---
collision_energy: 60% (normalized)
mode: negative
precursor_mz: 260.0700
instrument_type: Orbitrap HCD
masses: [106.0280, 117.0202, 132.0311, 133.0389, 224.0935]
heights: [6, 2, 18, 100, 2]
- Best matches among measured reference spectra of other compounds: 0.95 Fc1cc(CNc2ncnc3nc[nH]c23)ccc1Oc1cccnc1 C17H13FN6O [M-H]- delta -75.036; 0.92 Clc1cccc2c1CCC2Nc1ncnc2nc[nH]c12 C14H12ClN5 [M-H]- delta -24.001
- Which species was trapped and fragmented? [M+Cl]-
- Formulas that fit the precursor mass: C11H15NO4 (+2.2 ppm), C8H16FNO5 (-2.9 ppm), C12H11N5 (-3.8 ppm); 4 CHNOPSFCl formulas within 5 ppm
- What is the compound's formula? C12H11N5
- Formula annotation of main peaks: 133.0389 C5H3N5-, 132.0311 C5H2N5-
- Assign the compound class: Purines and purine derivatives
- Identify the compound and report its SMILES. [nH]1cnc2ncnc(NCc3ccccc3)c12
- Putative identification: 6-Benzylaminopurine
